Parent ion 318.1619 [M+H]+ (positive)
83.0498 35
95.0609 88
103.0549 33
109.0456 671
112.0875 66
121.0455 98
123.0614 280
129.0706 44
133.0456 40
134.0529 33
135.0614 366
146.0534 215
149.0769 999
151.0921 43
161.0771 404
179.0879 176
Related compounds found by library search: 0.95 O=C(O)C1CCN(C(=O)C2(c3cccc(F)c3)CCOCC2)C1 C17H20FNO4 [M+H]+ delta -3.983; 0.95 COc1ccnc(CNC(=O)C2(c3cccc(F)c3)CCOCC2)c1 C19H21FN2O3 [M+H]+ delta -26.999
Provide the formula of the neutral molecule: C17H20FN3O2
Major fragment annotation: 179.0879 C11H12FO+; 161.0771 C11H10F+; 149.0769 C10H10F+; 146.0534 C10H7F+; 135.0614 C9H8F+; 123.0614 C8H8F+; 121.0455 C8H6F+; 109.0456 C7H6F+
Which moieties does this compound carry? amide, benzene ring, pyrazole, aryl fluoride
Give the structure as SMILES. O=C(NCCc1cn[nH]c1)C1(c2cccc(F)c2)CCOCC1
Compound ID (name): 4-(3-fluorophenyl)-N-[2-(1H-pyrazol-4-yl)ethyl]oxane-4-carboxamide
Instrument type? Bruker timsTOF Pro 2
Which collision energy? 40 eV
Collision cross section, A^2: 167.1
